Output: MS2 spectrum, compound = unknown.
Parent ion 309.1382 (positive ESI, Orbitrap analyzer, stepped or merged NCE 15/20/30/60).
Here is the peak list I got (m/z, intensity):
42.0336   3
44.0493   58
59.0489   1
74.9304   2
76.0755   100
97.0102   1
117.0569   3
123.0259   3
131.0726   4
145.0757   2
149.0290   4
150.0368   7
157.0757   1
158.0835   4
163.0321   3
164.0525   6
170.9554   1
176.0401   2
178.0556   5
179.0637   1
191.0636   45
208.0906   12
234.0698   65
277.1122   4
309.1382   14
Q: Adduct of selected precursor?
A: [M+H]+
Q: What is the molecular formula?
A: C14H20N4O2S
Q: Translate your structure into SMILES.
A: N(CCOC)C(=O)NCCc1ccc(-c2cnn(C)c2)s1
